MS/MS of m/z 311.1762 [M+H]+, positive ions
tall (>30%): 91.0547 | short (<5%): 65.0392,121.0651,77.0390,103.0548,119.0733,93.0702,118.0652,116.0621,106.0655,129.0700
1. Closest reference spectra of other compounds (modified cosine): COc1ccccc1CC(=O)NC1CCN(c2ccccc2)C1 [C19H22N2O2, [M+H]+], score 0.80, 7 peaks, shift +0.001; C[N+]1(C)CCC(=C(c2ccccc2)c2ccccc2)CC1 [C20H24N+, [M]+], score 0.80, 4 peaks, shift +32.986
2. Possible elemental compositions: C11H24ClFN6O (+1.6 ppm), C19H22N2O2 (+2.6 ppm), C13H24F2N2O4 (-4.8 ppm), C11H27ClN6S (-5.5 ppm), C14H22F4N2O (+6.8 ppm); 25 CHNOPSFCl formulas within 10 ppm
3. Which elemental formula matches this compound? C19H22N2O2
4. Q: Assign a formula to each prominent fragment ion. 121.0651 C8H9O+, 91.0547 C7H7+, 65.0392 C5H5+
5. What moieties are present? methoxy, urea, benzene ring
6. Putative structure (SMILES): COc1ccccc1CNC(=O)NCC1(c2ccccc2)CC1
7. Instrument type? Bruker timsTOF Pro 2
8. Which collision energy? 60 eV
9. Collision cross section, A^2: 169.1
